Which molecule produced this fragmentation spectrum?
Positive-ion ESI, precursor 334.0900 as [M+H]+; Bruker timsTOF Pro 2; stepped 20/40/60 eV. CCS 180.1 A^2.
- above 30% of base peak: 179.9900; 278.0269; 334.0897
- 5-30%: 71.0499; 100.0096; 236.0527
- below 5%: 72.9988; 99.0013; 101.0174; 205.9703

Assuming [M+H]+, subtracting the adduct gives 334.0900 - 1.0073 = 333.0827 Da for the neutral.
Only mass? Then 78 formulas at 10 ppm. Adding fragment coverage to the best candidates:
C9H20NO10P +0.7 ppm, 99%
C12H19N3O4S2 +3.1 ppm, 100%
C15H16ClN5S +3.7 ppm, 100%
C10H21FNO6PS +4.8 ppm, 100%
Tie-break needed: C12H19N3O4S2 = C15H16ClN5S on fragment coverage. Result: C12H19N3O4S2 (+3.1 ppm, RDBE 5).
The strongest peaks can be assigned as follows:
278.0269 C8H12N3O4S2+, loss of butene (C4H8)
236.0527 C7H14N3O2S2+, loss of C5H6O2
100.0096 C3H4N2S+, loss of C9H16NO4S
71.0499 C4H7O+, loss of C8H13N3O3S2
Solution: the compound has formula C12H19N3O4S2 and SMILES C1CCC(C(=O)Nc2ncc(S(=O)(=O)NC(C)(C)C)s2)O1.
